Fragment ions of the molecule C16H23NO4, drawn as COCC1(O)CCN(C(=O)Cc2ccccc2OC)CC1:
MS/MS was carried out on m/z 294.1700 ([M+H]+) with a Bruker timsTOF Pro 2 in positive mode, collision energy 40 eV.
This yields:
**Dominant** 91.0545 [C7H7+], 96.0810 [C6H10N+], 121.0652 [C8H9O+]
**Intermediate** 93.0700 [C7H9+], 99.0810 [C6H11O+], 128.1074 [C7H14NO+]
**Minor** 79.0542 [C6H7+], 81.0575 [C5H7N+]
Ion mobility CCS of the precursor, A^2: 167.9
